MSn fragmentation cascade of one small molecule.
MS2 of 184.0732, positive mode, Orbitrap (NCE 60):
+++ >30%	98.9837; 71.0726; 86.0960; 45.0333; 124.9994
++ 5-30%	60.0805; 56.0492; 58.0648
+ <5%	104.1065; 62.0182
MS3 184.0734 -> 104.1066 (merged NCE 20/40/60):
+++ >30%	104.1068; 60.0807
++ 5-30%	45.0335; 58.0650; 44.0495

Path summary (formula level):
C5H15NO4P+ -(HO3P)-> C5H14NO+
adduct: [M]+
formula: C5H15NO4P+
class: Organic nitrogen compounds / Organonitrogen compounds
smiles: C[N+](C)(C)CCOP(=O)(O)O
name: phosphocholine
main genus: Homo
